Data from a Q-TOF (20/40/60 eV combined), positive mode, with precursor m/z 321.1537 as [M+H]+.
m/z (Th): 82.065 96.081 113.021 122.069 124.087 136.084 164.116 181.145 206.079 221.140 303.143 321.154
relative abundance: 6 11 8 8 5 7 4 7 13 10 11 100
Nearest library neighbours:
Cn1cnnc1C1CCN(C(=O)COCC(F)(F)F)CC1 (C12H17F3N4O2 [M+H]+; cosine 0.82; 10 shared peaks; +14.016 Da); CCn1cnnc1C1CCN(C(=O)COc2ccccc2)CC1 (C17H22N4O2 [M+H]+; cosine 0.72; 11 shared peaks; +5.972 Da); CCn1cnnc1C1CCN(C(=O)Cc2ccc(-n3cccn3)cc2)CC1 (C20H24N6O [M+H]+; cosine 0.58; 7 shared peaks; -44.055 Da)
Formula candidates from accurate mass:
C13H19F3N4O2 (+1.3 ppm), C11H16N10O2 (+2.0 ppm), C18H22ClFN2 (+2.7 ppm), C17H27Cl2F (-3.0 ppm), C10H21ClN8O2 (-3.7 ppm); 35 CHNOPSFCl formulas within 10 ppm
Best-fit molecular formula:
C13H19F3N4O2
Annotated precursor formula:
C13H20F3N4O2+
Which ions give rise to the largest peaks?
303.143 C13H18F3N4O+, 221.140 C11H17N4O+, 206.079 C9H11F3NO+, 181.145 C9H17N4+, 122.069 C6H8N3+, 113.021 C3H4F3O+, 96.081 C6H10N+, 82.065 C5H8N+
Annotation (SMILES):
CCn1cnnc1C1CCN(C(=O)COCC(F)(F)F)CC1
